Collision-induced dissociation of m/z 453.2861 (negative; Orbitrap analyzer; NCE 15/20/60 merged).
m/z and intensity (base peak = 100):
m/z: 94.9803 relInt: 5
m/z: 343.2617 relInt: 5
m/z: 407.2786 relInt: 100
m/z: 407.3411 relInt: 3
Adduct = [M+HCOO]-
Neutral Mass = 408.2876
Precursor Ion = C25H41O7-
Fragments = 407.2786 C24H39O5-
Neutral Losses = CH2O2 (formic acid from the adduct) to 407.2786
Formula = C24H40O5
Rdbe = 5
Class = Lipids and lipid-like molecules > Steroids and steroid derivatives > Bile acids, alcohols and derivatives
Np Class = Terpenoids > Steroids > Cholane steroids
Groups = carboxylic acid, alcohol, steroid-type tetracycle
Smiles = CC(CCC(=O)O)C1CCC2C3C(O)CC4CC(O)CCC4(C)C3CC(O)C12C
Reported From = Homo sapiens, Caenorhabditis elegans
